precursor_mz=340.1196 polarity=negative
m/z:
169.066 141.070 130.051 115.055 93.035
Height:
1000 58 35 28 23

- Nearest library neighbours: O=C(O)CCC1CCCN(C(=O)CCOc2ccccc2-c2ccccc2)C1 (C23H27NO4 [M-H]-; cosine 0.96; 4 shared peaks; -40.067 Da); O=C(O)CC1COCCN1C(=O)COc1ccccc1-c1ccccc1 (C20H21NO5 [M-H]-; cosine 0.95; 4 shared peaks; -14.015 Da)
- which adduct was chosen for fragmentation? [M-H]-
- Exact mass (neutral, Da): 341.1263
- Formula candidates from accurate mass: C19H19NO5 (+1.6 ppm), C14H20ClN5O3 (+4.1 ppm), C13H28NO3PS2 (+6.0 ppm), C12H24NO8P (+8.6 ppm); 59 CHNOPSFCl formulas within 10 ppm
- Neutral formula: C19H19NO5
- Name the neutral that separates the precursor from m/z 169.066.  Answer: C7H9NO4
- What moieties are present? carboxylic acid; amide; benzene ring; morpholine
- Give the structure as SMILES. O=C(O)C1CN(C(=O)COc2ccccc2-c2ccccc2)CCO1
- Instrument: Bruker timsTOF Pro 2
- Collision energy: 60 eV
- CCS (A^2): 183.9
